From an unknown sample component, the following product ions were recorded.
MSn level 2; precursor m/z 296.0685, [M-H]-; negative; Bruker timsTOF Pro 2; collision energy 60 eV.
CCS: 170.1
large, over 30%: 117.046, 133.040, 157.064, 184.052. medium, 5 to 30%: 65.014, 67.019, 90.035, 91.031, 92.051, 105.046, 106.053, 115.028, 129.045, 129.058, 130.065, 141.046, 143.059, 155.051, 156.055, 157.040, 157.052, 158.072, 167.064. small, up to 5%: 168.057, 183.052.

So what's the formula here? C15H11N3O4. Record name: 1-[4-(furan-3-amido)phenyl]-1H-pyrazole-3-carboxylic acid. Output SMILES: O=C(Nc1ccc(-n2ccc(C(=O)O)n2)cc1)c1ccoc1.
